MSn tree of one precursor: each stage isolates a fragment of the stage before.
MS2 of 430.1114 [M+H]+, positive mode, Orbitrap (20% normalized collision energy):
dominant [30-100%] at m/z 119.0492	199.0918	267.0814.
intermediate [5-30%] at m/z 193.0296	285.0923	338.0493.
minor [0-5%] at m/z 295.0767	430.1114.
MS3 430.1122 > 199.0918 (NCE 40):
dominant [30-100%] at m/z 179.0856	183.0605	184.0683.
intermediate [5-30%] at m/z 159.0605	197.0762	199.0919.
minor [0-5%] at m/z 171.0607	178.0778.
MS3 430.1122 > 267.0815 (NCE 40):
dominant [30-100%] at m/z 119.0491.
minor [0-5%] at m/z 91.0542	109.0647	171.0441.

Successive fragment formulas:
C22H21FNO5S+ -(C8H9NO5S)-> C14H12F+
C22H21FNO5S+ -(C5H9NO3S)-> C17H12FO2+
Q: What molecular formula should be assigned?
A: C22H20FNO5S
Q: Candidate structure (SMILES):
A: c1cc(C)ccc1C(O)=C1C(=O)C(=O)N(C2CCS(=O)(=O)C2)C1c1ccccc1F
